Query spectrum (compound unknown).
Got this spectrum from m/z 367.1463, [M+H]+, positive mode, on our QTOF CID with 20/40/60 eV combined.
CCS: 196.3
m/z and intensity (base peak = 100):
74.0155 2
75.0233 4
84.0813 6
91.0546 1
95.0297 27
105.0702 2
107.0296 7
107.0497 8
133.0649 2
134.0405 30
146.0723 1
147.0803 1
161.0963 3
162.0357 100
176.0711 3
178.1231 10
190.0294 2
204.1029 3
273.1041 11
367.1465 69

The [M+H]+ assignment implies a neutral mass of 367.1463 - 1.0073 = 366.1390 Da.
93 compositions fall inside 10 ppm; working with C21H19FN2O3 (+2.9 ppm; RDBE 13).
How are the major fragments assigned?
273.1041 C15H14FN2O2+, loss of C6H6O
178.1231 C11H16NO+, loss of C10H4FNO2
162.0357 C9H5FNO+, loss of C12H15NO2
134.0405 C8H5FN+, loss of C13H15NO3
95.0297 C6H4F+, loss of C15H16N2O3
Correct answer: O=C(c1cc(-c2cccc(F)c2)no1)N1CCC(c2ccc(O)cc2)CC1 with formula C21H19FN2O3
